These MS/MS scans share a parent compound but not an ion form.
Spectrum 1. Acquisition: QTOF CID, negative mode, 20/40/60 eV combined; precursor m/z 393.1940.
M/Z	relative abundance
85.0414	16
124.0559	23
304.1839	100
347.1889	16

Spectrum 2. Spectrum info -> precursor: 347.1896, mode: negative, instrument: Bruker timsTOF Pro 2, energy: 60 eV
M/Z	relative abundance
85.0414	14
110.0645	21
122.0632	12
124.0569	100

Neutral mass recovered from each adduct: 348.1958 from 393.1940 as [M+HCOO]-; 348.1969 from 347.1896 as [M-H]-.
FORMULA	C18H25FN4O2
FRAGMENTS	from the [M-H]- precursor, 124.0569 C7H7FN-, 85.0414 C3H5N2O-
SMILES	Cc1ccc(F)c(N2CCCC(NC(=O)C3CCCN3C(N)=O)C2)c1
